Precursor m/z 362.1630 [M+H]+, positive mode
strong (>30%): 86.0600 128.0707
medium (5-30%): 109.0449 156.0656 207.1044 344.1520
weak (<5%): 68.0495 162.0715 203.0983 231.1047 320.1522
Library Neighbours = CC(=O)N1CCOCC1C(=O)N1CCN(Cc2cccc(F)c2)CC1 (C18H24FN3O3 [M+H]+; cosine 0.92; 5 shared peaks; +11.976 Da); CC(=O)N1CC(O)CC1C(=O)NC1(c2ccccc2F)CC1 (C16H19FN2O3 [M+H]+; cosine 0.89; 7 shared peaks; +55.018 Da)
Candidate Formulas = C14H29F2NO3S2 (+0.1 ppm), C10H26ClFN7O2P (-0.3 ppm), C17H20FN5O3 (+2.0 ppm); 30 CHNOPSFCl formulas within 5 ppm
Formula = C17H20FN5O3
Neutral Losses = H2O (water) to 344.1520
Groups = amide, alcohol, benzene ring, pyrrolidine, aryl fluoride
Smiles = N(C(=O)C1CC(O)CN1C(C)=O)c1nnn(Cc2ccccc2F)c1C
Instrument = Orbitrap ID-X
Collision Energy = 30% (normalized)
